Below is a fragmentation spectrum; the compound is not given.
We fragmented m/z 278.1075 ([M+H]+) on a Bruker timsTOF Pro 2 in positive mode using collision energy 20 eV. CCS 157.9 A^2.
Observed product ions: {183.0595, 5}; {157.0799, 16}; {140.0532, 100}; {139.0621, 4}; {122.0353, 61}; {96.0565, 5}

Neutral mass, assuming [M+H]+: 278.1075 - 1.0073 = 277.1002 Da.
Mass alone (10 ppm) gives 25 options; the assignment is C12H15N5OS, error +1.8 ppm, RDBE 8.
Fragment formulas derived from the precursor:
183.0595 C8H11N2OS+, loss of C4H5N3
157.0799 C7H13N2S+, loss of C5H3N3O
140.0532 C7H10NS+, loss of C5H6N4O
122.0353 C5H4N3O+, loss of C7H12N2S
96.0565 C4H6N3+, loss of C8H10N2OS
Likely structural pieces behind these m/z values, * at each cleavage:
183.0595 *C(=O)NC(C)(CC)c1nccs1
157.0799 *NC(C)(CC)c1nccs1
140.0532 *C(C)(CC)c1nccs1
122.0353 *C(=O)Nc1cccnn1
It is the C12H15N5OS compound drawn as CCC(C)(NC(=O)Nc1cccnn1)c1nccs1.
